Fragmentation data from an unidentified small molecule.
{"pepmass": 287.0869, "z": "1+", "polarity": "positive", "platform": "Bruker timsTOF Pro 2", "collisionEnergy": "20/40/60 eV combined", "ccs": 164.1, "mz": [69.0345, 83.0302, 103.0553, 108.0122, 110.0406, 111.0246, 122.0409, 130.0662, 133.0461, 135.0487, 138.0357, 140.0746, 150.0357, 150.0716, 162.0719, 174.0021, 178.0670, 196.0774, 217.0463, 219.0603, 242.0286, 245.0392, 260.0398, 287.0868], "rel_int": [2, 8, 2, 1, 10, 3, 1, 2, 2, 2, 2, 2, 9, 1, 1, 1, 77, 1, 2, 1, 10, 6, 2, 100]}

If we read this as [M+H]+, the neutral should be 287.0869 - 1.0073 = 286.0796 Da.
Of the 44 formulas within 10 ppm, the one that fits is C12H15FN2O3S (+3.1 ppm, RDBE 6).
Given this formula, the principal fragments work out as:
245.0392 C9H10FN2O3S+, loss of C3H6
242.0286 C10H9FNO3S+, loss of dimethylamine or ethylamine (C2H7N)
178.0670 C10H9FNO+, loss of C2H7NO2S
150.0357 C8H5FNO+, loss of C4H11NO2S
110.0406 C6H5FN+, loss of C6H11NO3S
Product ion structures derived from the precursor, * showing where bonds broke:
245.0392 *C(=O)Nc1ccc(F)c(S(=O)(=O)N(C)C)c1
242.0286 *S(=O)(=O)c1cc(NC(=O)C2CC2)ccc1F
178.0670 *c1cc(NC(=O)C2CC2)ccc1F
110.0406 *Nc1ccc(F)c(*)c1
The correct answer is N-[3-(dimethylsulfamoyl)-4-fluorophenyl]cyclopropanecarboxamide, C12H15FN2O3S, SMILES CN(C)S(=O)(=O)c1cc(NC(=O)C2CC2)ccc1F.
